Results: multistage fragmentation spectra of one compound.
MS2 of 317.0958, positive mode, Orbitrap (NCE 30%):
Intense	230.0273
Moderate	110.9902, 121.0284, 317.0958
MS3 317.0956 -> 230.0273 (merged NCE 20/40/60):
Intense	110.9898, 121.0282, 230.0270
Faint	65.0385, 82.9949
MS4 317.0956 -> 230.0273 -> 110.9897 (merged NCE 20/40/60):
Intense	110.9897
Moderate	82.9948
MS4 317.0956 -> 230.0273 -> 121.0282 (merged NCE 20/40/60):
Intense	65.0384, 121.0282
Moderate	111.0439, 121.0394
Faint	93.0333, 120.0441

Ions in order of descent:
C16H17N2O3S+ -(C4H9NO)-> C12H8NO2S+ -(C7H5NO)-> C5H3OS+
Which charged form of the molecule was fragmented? [M+H]+. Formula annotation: C16H16N2O3S. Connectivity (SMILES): c1cc(NC(=O)c2cccs2)ccc1C(=O)N1CCOCC1.
